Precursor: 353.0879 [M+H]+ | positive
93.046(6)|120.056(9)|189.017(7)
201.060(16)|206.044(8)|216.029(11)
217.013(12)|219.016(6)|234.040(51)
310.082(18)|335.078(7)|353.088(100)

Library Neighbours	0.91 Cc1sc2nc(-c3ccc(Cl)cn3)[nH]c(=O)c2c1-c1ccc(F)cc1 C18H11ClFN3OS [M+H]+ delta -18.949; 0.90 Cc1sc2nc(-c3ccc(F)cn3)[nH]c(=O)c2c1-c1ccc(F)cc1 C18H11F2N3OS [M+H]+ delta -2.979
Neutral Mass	352.0794
Formula	C18H13FN4OS
Rdbe	14
Groups	benzene ring; thiophene; pyrimidine; aryl fluoride
Smiles	Cc1cnc(-c2nc3sc(C)c(-c4ccc(F)cc4)c3c(=O)[nH]2)cn1
Instrument	Bruker timsTOF Pro 2
Collision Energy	40 eV
Ccs	179.8
